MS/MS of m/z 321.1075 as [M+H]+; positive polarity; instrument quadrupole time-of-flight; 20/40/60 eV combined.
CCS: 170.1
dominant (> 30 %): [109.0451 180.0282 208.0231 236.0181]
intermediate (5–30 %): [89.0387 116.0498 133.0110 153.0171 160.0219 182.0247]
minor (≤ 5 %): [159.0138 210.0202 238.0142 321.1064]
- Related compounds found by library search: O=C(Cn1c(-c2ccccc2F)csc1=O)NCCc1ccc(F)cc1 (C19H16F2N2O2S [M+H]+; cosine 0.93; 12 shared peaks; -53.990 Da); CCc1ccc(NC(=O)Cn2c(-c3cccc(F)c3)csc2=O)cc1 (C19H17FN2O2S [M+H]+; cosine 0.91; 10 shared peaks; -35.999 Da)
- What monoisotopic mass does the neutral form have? 320.0995
- Which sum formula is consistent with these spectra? C16H17FN2O2S
- Which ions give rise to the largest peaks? 236.0181 C11H7FNO2S+, 208.0231 C10H7FNOS+, 180.0282 C9H7FNS+
- Canonical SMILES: O=C(Cn1c(-c2ccccc2F)csc1=O)NCC1CCC1
- Name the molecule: N-(cyclobutylmethyl)-2-[4-(2-fluorophenyl)-2-oxo-2,3-dihydro-1,3-thiazol-3-yl]acetamide
